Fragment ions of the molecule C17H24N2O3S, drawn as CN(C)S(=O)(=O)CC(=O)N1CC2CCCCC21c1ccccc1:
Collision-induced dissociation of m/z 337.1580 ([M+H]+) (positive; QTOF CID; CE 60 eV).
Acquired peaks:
# M/Z,Relative,Ion
65.039,0.02,
77.040,0.06,C6H5+
79.055,0.03,C6H7+
91.055,1.00,C7H7+
104.964,0.02,C2HO3S+
105.070,0.09,C8H9+
108.012,0.12,C2H6NO2S+
115.055,0.26,C9H7+
117.070,0.34,C9H9+
127.055,0.23,C10H7+
128.063,0.66,C10H8+
129.070,0.86,C10H9+
141.071,0.08,C11H9+
143.086,0.08,C11H11+
150.023,0.03,C4H8NO3S+
